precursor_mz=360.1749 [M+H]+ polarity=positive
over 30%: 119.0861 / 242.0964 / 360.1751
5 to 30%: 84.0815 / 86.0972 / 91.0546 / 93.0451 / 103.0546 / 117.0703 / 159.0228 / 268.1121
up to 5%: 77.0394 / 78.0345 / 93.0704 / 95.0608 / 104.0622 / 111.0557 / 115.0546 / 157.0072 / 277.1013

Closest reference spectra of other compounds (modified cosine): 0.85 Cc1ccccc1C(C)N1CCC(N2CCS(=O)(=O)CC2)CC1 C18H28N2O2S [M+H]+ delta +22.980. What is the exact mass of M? 359.1667. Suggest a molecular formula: C19H25N3O2S. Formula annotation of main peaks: 268.1121 C12H18N3O2S+; 119.0861 C9H11+; 117.0703 C9H9+; 103.0546 C8H7+; 93.0451 C5H5N2+; 91.0546 C7H7+; 86.0972 C5H12N+; 84.0815 C5H10N+. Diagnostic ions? 91.0546 = benzyl/tropylium, 84.0815 = tetrahydropyridinium (piperidine type), 77.0394 = phenyl. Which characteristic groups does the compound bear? sulfonamide, benzene ring, pyridine, piperidine. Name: N-[1-(2-methylphenyl)ethyl]-3-(piperidine-1-sulfonyl)pyridin-2-amine. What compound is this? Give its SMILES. Cc1ccccc1C(C)Nc1ncccc1S(=O)(=O)N1CCCCC1. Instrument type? Bruker timsTOF Pro 2. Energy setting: 20/40/60 eV combined. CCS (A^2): 183.6.
